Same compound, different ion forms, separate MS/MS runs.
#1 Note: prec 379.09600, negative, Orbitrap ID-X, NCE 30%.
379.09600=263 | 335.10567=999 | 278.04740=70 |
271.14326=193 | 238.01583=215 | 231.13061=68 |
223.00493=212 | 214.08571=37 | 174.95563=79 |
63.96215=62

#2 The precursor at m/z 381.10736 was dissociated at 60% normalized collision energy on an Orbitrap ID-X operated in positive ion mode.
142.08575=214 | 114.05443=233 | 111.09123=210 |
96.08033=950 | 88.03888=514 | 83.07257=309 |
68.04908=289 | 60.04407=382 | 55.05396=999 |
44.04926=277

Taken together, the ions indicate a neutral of 380.1033 from 379.09600 as [M-H]-, 380.1001 from 381.10736 as [M+H]+.
{"formula": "C15H19F3N2O4S", "fragments": "from the [M-H]- precursor, 335.10567 C14H18F3N2O2S-, 278.04740 C11H11F3NO2S-, 238.01583 C8H7F3NO2S-, 223.00493 C8H6F3O2S-, 63.96215 O2S-", "smiles": "Cc1cc(C(F)(F)F)ccc1S(=O)(=O)NC1CCN(CC(=O)O)CC1"}
